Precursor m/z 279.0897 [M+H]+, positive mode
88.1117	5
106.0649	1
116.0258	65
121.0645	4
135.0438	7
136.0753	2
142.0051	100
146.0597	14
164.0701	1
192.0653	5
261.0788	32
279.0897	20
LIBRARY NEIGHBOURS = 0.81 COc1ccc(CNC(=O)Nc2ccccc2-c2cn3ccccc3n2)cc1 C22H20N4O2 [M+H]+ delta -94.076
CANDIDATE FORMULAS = C7H14F4N4OS (-0.1 ppm), C14H15ClN2O2 (+0.8 ppm), C13H15N2O3P (+1.4 ppm); 19 CHNOPSFCl formulas within 5 ppm
FORMULA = C14H15ClN2O2
FRAGMENTS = 261.0788 C14H14ClN2O+, 146.0597 C9H8NO+, 142.0051 C6H5ClNO+, 121.0645 C8H9O+, 116.0258 C5H7ClN+
NAME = 4-chloro-N-[4-(2-hydroxyethyl)phenyl]-1-methyl-1H-pyrrole-2-carboxamide
SMILES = Cn1cc(Cl)cc1C(=O)Nc1ccc(CCO)cc1
INSTRUMENT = Orbitrap ID-X
COLLISION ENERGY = 20% (normalized)
